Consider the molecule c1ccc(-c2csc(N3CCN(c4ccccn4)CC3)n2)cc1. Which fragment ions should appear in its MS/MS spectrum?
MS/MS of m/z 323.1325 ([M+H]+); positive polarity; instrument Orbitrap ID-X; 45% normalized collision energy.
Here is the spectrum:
DOMINANT (over 30%): 121.076, 147.091, 203.064
MINOR (up to 5%): 96.044, 135.026, 148.087
